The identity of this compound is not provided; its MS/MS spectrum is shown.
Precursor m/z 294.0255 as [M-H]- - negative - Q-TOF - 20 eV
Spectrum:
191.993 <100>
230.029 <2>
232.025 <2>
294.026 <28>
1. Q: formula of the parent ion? C10H10F2NO5S-
2. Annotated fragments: 191.993 C6H4F2NO2S-
3. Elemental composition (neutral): C10H11F2NO5S
4. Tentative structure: CC(O)(CNS(=O)(=O)c1cc(F)ccc1F)C(=O)O
